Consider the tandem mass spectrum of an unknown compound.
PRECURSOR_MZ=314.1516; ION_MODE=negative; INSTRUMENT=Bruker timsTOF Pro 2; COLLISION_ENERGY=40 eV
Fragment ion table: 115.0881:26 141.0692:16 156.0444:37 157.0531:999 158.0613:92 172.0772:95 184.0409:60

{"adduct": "[M-H]-", "neutral_mass": "315.1583", "precursor_ion": "C17H20N3O3-", "formula": "C17H21N3O3", "rdbe": "9", "smiles": "[nH]1cc(C(=O)NC(C)C(=O)NCC)c(-c2ccccc2OC)c1"}
